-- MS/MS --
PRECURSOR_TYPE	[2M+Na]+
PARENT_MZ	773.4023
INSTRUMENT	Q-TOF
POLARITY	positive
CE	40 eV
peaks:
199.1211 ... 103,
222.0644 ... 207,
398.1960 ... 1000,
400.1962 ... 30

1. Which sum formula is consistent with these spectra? C22H25N5O
2. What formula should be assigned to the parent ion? C44H50N10NaO2+
3. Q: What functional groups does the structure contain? aniline nitrogen, urea, benzene ring, piperidine, pyrazole
4. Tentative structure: O=C(Nc1ccn(Cc2ccccc2)n1)N1CCCC(Nc2ccccc2)C1
